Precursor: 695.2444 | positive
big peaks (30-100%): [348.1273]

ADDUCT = [2M+H]+
FORMULA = C18H21NO4S
RDBE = 9
INSTRUMENT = Bruker timsTOF Pro 2
COLLISION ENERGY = 20 eV
CCS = 241.8
